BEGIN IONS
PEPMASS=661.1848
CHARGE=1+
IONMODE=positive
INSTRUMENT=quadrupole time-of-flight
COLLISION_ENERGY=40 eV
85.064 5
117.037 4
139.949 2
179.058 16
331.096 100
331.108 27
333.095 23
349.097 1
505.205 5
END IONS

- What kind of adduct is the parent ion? [2M+H]+
- Which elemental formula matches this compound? C16H15ClN4O2
- Write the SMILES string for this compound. CCC(NC(=O)c1ccc2n[nH]c(=O)n2c1)c1cccc(Cl)c1
